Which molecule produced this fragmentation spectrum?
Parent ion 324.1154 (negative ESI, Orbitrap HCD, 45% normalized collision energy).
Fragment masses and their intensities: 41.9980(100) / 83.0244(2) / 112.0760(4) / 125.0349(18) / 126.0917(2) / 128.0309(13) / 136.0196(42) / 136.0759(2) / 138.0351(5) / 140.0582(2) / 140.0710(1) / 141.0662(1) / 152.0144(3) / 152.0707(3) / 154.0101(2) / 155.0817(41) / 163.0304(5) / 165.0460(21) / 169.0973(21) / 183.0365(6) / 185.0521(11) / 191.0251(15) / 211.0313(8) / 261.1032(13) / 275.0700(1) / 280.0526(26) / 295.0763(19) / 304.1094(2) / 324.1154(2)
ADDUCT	[M-H]-
FORMULA	C15H17F2N3O3
SMILES	O=C1N(CC(=O)Nc2ccc(F)cc2F)C(=O)NC1(CC)CC
